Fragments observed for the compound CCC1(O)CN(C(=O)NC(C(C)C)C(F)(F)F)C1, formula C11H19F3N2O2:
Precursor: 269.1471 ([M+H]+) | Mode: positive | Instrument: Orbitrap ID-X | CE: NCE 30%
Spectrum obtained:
42.0337:6
84.0804:100
102.0910:6
269.1469:2
